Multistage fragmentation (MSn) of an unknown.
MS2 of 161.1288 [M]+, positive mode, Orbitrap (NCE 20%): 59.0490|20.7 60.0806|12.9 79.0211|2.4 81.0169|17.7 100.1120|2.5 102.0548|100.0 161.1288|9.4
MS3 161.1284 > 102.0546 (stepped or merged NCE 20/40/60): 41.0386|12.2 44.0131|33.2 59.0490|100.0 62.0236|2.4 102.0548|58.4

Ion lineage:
C7H17N2O2+ -(C3H9N)-> C4H8NO2+
Question: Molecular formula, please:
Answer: C7H17N2O2+
Question: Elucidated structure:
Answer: C(C(C)OC(N)=O)[N+](C)(C)C
Question: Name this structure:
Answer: bethanechol
